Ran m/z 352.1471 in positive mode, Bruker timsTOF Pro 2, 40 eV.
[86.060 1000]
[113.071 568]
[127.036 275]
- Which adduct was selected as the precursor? [M+H]+
- Formula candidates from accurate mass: C17H19F2N3O3 (+1.1 ppm), C12H22F5N3OS (-1.6 ppm), C14H20F3N3O4 (-2.2 ppm); 65 CHNOPSFCl formulas within 10 ppm
- Formula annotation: C17H19F2N3O3
- Annotate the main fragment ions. 127.036 C7H5F2+; 113.071 C5H9N2O+; 86.060 C4H8NO+
- Give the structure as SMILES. CC(C)c1nnc(C2COCCN2C(=O)Cc2cccc(F)c2F)o1
